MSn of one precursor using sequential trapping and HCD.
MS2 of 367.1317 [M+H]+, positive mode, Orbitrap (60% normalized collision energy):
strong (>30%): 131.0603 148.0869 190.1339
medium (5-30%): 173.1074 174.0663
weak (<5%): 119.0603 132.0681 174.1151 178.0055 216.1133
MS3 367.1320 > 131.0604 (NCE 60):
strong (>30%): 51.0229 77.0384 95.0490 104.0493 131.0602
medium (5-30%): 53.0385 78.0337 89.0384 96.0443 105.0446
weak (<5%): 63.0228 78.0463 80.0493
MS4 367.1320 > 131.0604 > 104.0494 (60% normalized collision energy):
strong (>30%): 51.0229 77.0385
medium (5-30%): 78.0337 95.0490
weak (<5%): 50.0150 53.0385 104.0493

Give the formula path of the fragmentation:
C20H20ClN4O+ -(C12H13ClN2O)-> C8H7N2+ -(CHN)-> C7H6N+
- Which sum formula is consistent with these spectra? C20H19ClN4O
- Putative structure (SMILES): CCCn1cnc2cc(CNC(=O)c3cc4cc(Cl)ccc4[nH]3)ccc21
- Compound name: 5-CHLORO-N-[(1-PROPYL-1H-1,3-BENZODIAZOL-5-YL)METHYL]-1H-INDOLE-2-CARBOXAMIDE
